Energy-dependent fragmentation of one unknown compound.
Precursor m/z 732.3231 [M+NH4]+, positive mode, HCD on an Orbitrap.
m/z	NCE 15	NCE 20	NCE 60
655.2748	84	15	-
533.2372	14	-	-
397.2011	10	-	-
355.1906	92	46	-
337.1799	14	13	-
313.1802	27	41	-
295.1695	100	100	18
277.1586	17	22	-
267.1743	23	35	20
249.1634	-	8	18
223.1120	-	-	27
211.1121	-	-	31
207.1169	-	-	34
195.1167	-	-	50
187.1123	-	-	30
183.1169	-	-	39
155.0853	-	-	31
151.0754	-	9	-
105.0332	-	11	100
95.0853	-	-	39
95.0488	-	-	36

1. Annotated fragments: 655.2748 C35H43O12+, 533.2372 C28H37O10+, 397.2011 C24H29O5+, 187.1123 C13H15O+, 155.0853 C12H11+, 105.0332 C7H5O+, 95.0853 C7H11+, 95.0488 C6H7O+
2. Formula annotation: C37H46O14
3. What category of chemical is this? Hexacarboxylic acids and derivatives
4. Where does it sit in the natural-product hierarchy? Terpenoids; Diterpenoids; Segetane diterpenoids
5. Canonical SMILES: CC(=O)OCC(=O)OC1C2C(OC(=O)c3ccccc3)C(C)CC2(O)C(OC(C)=O)C2(C)C3CC(C)(C)C(=O)C3CC1(OC(C)=O)C2OC(C)=O
6. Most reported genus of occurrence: Euphorbia
